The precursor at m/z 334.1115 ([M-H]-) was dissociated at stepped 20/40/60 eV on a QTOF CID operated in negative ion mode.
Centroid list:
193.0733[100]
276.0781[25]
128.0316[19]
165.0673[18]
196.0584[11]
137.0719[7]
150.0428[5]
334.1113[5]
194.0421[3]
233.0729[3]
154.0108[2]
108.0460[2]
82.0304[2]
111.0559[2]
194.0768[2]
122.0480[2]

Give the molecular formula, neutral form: C15H15F2N5O2
Fragment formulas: 196.0584 C10H8F2NO-, 194.0421 C10H6F2NO-, 193.0733 C8H9N4O2-, 128.0316 C6H4F2N-
Identify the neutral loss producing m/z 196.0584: C5H6N4O
Structure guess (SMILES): c1(NC(=O)C2CC(=O)N(c3cc(F)cc(F)c3)C2)nnn(C)c1C
